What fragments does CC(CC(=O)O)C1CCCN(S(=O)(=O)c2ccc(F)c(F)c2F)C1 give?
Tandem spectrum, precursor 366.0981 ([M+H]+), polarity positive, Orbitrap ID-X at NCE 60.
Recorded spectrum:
productMz: [67.0539, 80.0491, 81.0570, 81.0696, 84.0804, 91.0539, 94.0649, 108.0805, 109.0884, 110.0962, 145.0095, 147.0051, 159.0164, 194.9724, 304.0628]
RelativeIntensity: [20, 10, 6, 16, 7, 9, 24, 52, 100, 11, 10, 46, 51, 75, 20]
annotation: ["C5H7+", "C5H6N+", "C5H7N+", "C6H9+", "C5H10N+", "C7H7+", "C6H8N+", "C7H10N+", "C7H11N+", "C7H12N+", null, null, null, "C6H2F3O2S+", null]
